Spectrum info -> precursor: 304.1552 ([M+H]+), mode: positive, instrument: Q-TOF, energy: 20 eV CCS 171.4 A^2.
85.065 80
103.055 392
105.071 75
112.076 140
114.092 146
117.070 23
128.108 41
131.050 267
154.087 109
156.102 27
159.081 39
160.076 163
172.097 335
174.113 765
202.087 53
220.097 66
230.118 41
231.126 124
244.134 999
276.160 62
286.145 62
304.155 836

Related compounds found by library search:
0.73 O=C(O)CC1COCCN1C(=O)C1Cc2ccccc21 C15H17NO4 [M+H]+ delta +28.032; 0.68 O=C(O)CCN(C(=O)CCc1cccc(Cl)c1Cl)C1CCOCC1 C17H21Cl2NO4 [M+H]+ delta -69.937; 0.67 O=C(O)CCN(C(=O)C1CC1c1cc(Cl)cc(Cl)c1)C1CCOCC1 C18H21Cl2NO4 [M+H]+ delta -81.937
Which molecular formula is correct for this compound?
C17H21NO4
Which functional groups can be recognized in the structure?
carboxylic acid, amide, benzene ring
Elucidated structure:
C(=O)(O)CCN(CC1CCCO1)C(=O)C1Cc2ccccc21
